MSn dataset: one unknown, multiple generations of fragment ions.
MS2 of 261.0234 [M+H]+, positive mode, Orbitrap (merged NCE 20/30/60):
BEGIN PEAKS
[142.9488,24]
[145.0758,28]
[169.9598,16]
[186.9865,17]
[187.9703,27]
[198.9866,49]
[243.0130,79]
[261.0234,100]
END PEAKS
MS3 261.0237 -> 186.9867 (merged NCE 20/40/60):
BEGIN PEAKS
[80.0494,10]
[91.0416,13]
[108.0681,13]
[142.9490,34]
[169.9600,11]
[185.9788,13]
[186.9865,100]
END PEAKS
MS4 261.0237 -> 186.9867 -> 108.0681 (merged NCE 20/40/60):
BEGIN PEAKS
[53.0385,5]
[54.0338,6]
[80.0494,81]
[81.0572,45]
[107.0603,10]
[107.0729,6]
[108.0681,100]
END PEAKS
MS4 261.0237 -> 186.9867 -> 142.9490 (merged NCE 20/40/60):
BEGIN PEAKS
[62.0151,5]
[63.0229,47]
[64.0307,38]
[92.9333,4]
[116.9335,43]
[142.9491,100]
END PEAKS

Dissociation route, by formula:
C9H14BrN2O2+ -(C3H6O2)-> C6H8BrN2+ -(Br)-> C6H8N2+
C9H14BrN2O2+ -(C3H6O2)-> C6H8BrN2+ -(CH4N2)-> C5H4Br+
formula: C9H13BrN2O2
smiles: Cc1nc(NC(CO)CO)ccc1Br
name: 2-[(5-bromo-6-methylpyridin-2-yl)amino]propane-1,3-diol
